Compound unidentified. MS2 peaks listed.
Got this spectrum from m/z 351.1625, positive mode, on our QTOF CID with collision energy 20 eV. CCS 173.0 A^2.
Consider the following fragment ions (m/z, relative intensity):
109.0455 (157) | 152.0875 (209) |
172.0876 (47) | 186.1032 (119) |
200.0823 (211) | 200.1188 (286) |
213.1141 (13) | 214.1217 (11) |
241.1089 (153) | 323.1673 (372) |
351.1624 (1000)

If [M+H]+ is correct, the neutral compound is 351.1625 - 1.0073 = 350.1552 Da.
Mass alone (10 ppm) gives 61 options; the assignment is C20H19FN4O, error +2.7 ppm, RDBE 13.
Explained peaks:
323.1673 C19H20FN4+, loss of carbon monoxide (CO)
241.1089 C13H13N4O+, loss of C7H7F
200.1188 C12H14N3+, loss of C8H6FNO
200.0823 C11H10N3O+, loss of C9H10FN
152.0875 C9H11FN+, loss of C11H9N3O
109.0455 C7H6F+, loss of C13H14N4O; fluorobenzyl
Each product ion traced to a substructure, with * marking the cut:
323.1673 *CN(CCN(*)Cc1cccc(F)c1)c1nc2c(cc1C#N)CCC2
241.1089 *N1CCN(c2nc3c(cc2C#N)CCC3)CC1=O
200.1188 *CCN(C*)c1nc2c(cc1C#N)CCC2
200.0823 *C(=O)CN(*)c1nc2c(cc1C#N)CCC2
Our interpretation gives 2-{4-[(3-fluorophenyl)methyl]-3-oxopiperazin-1-yl}-5H,6H,7H-cyclopenta[b]pyridine-3-carbonitrile (C20H19FN4O): N#Cc1cc2c(nc1N1CCN(Cc3cccc(F)c3)C(=O)C1)CCC2
